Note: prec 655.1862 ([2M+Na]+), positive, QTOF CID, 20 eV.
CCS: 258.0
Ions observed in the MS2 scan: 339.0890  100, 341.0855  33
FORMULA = C14H18ClFN2O3
RDBE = 6
